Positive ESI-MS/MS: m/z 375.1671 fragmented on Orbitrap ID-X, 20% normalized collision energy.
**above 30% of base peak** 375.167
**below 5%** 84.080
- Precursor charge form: [M+H]+
- Top-ranked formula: C19H18N8O
- Predicted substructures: pyridine, imidazole, pyrazole
- Compound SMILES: CCC(C)n1ncc2c(-c3nc(-c4cnc5cnccn45)no3)cc(C)nc21
